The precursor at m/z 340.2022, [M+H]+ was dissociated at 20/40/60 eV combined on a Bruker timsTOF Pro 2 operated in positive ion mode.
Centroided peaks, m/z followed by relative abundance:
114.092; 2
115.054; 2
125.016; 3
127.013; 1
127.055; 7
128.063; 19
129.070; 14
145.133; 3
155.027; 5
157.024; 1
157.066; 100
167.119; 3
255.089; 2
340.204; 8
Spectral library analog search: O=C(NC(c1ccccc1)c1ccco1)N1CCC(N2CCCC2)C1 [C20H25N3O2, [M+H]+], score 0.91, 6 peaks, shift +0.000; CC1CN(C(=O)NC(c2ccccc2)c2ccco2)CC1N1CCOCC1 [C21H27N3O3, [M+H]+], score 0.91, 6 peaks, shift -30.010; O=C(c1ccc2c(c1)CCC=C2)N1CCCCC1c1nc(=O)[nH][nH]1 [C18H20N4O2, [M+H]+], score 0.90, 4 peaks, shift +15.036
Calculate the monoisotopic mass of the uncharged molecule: 339.1947
From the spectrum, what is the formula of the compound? C20H25N3O2
Peak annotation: 167.119 C9H15N2O+; 157.066 C11H9O+; 129.070 C10H9+; 128.063 C10H8+; 127.055 C10H7+
Write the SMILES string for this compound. CN1C2CCC1CN(C(=O)NC(c1ccccc1)c1ccco1)CC2
